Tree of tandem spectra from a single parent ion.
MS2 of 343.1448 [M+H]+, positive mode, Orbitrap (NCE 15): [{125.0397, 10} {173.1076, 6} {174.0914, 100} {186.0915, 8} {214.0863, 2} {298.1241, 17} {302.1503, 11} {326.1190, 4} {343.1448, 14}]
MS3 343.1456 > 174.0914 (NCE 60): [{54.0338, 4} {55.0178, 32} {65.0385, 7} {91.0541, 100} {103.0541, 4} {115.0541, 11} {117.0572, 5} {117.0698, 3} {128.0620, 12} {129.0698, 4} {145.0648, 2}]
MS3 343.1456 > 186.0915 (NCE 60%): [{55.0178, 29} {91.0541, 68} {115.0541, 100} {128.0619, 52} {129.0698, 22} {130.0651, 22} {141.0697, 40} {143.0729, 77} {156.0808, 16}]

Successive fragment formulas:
C19H20FN2O3+ -(C8H8FNO2)-> C11H12NO+
C19H20FN2O3+ -(C7H8FNO2)-> C12H12NO+
Molecular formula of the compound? C19H19FN2O3. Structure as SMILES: O=C(COc1ccc(F)cc1)NC1CCC(=O)NC1c1ccccc1. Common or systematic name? rac-2-(4-fluorophenoxy)-N-[(2R,3S)-6-oxo-2-phenylpiperidin-3-yl]acetamide.
